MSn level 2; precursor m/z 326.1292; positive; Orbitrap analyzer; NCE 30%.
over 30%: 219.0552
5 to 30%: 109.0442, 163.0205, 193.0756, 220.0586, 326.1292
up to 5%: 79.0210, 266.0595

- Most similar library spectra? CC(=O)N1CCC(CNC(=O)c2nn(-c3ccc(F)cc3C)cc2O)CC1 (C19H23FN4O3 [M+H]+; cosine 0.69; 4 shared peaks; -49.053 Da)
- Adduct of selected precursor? [M+H]+
- Candidate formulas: C21H15N3O (+1.3 ppm), C10H17F6N3O2 (-1.8 ppm), C13H19N5O3S (+3.3 ppm), C12H21ClF5NO (-3.9 ppm); 23 CHNOPSFCl formulas within 5 ppm
- What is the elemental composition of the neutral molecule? C21H15N3O
- Write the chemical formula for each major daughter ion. 266.0595 C19H8NO+; 219.0552 C14H7N2O+; 193.0756 C13H9N2+
- In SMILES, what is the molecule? Cc1ccccc1NC(=O)c1cc(C#N)c2c3ccccc3ccn12
